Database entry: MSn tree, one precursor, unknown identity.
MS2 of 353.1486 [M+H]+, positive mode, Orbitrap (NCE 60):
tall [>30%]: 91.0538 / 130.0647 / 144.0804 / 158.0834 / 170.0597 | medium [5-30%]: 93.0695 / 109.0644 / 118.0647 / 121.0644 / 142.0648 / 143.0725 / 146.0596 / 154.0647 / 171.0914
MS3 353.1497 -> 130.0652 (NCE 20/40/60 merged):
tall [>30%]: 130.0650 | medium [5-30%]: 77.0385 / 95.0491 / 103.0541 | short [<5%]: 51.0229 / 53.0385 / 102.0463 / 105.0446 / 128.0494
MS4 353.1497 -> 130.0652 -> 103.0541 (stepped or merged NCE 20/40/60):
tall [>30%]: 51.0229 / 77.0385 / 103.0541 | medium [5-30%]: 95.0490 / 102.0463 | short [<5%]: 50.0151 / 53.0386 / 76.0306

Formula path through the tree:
C20H21N2O4+ -(C11H13NO4)-> C9H8N+ -(CHN)-> C8H7+
1. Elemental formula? C20H20N2O4
2. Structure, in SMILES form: Cc1ccccc1OCC(=O)NC(Cc1c[nH]c2ccccc12)C(=O)O
